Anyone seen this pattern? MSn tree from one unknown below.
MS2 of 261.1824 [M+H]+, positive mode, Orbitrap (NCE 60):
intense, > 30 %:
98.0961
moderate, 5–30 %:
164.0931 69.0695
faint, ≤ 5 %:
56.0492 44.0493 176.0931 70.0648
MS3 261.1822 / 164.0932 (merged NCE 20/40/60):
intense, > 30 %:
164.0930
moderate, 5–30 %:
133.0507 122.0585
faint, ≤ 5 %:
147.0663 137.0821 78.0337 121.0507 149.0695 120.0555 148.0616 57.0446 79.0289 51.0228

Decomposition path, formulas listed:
C13H21N6+, minus C6H11N gives C7H10N5+
Q: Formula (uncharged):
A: C13H20N6
Q: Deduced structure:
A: C1CNCCC1CN(C)c1ncnc2c1cnn2C
